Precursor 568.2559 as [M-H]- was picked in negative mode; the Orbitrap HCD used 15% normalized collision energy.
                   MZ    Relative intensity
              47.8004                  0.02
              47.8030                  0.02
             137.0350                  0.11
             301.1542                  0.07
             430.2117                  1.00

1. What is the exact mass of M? 569.2638
2. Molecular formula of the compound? C32H35N5O5
3. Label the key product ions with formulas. 430.2117 C26H28N3O3-; 137.0350 C6H5N2O2-
4. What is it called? ML-18
5. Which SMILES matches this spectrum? COc1ccc(C2(CNC(=O)C(Cc3c[nH]c4ccccc34)NC(=O)Nc3ccc([N+](=O)[O-])cc3)CCCCC2)cc1
